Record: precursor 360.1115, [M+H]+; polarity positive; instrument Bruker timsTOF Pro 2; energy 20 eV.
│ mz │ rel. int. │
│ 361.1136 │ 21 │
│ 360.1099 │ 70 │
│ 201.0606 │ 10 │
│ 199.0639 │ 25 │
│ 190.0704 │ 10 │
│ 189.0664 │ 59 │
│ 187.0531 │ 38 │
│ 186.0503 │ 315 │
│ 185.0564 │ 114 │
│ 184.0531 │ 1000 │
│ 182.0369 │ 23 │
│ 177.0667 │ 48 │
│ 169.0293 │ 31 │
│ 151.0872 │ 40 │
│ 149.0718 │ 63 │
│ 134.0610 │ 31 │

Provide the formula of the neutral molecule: C18H18ClN3O3. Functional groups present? methoxy; aniline nitrogen; benzene ring; aryl chloride. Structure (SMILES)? COc1cc(Cl)c(C)cc1NCc1nc(-c2ccccc2OC)no1.
